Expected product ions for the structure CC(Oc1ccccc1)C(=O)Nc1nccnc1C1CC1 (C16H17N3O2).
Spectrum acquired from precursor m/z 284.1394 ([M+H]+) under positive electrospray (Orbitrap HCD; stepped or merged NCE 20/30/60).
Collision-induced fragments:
BIG PEAKS [above 30% of base peak]: m/z 120.056 [C6H6N3+]; 121.065 [C8H9O+]; 134.071 [C7H8N3+]; 162.103 [C9H12N3+]; 176.082 [C9H10N3O+]; 190.097 [C10H12N3O+]; 284.139 [C16H18N3O2+]
MID-SIZE PEAKS [5-30%]: m/z 191.105 [C10H13N3O+]
